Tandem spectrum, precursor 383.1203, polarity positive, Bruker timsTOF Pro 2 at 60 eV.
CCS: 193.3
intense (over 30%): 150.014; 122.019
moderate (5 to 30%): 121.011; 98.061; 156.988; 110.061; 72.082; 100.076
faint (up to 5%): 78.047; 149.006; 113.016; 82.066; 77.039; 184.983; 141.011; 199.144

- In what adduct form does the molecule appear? [M+H]+
- Best-fit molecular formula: C18H23ClN2O3S
- Annotated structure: O=C(C1CC1c1ccc(Cl)s1)N1CCCC(O)(C(=O)N2CCCC2)C1
- Known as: 1-[(1R,2R)-2-(5-chlorothiophen-2-yl)cyclopropanecarbonyl]-3-(pyrrolidine-1-carbonyl)piperidin-3-ol
